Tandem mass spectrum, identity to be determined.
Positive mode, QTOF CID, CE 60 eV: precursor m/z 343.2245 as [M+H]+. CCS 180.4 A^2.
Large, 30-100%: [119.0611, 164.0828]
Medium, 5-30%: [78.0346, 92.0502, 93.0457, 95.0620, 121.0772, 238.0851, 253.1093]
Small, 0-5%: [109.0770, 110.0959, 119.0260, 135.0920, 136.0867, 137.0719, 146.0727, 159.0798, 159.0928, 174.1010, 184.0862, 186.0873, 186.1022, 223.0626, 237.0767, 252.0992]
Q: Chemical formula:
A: C18H26N6O
Q: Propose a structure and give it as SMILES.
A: c1cc(N(C)CC2CCCN(C)C2c2ccnn2C)cc(C(N)=O)n1
